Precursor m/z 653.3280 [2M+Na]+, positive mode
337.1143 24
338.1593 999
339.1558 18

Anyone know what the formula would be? C16H21N5O2. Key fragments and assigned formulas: 338.1593 C16H21N5NaO2+. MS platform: Bruker timsTOF Pro 2. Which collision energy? 20 eV. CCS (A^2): 237.2.
